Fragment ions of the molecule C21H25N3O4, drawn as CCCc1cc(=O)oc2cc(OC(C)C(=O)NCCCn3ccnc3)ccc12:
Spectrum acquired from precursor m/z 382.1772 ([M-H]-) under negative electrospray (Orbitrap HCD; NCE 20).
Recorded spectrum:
Strong (> 30 %): m/z 203.0702 / 310.1549
Medium (5–30 %): m/z 118.0404 / 314.1252
